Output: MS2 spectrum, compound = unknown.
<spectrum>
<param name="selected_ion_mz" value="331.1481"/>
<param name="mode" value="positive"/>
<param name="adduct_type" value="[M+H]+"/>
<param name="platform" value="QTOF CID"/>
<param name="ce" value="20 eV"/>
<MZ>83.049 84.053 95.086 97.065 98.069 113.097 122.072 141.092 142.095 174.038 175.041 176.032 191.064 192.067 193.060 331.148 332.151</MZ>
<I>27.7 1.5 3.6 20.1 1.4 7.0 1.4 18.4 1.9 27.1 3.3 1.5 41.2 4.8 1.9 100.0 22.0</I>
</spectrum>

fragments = 191.064 C10H11N2S+; 174.038 C10H8NS+; 83.049 C5H7O+
formula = C18H22N2O2S
groups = amide, benzene ring, thiazole
smiles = CC(C(=O)NCc1nc(-c2ccccc2)cs1)C1CCOCC1
